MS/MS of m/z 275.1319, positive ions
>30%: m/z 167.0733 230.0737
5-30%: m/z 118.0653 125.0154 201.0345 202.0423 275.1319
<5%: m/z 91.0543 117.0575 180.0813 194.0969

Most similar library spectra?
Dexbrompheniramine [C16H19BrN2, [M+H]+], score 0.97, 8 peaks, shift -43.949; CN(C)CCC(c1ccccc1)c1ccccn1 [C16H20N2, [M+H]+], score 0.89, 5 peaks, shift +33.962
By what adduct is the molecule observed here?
[M+H]+
Candidate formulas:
C11H16F2N4O2 (+1.8 ppm), C14H18N4S (-2.2 ppm), C13H22O4S (+2.7 ppm), C16H19ClN2 (+3.5 ppm); 11 CHNOPSFCl formulas within 5 ppm
MolecularFormula:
C16H19ClN2
What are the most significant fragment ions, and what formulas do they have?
230.0737 C14H13ClN+, 201.0345 C12H8ClN+, 167.0733 C12H9N+
NEUTRAL_LOSSES:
C2H7N (dimethylamine or ethylamine) to 230.0737
List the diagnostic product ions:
125.0154 = chlorobenzyl
Write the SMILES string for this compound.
CN(C)CCC(c1ccc(Cl)cc1)c1ccccn1
Title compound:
Dexchlorpheniramine
Instrument:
Orbitrap ID-X
Collision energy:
stepped or merged NCE 15/20/60
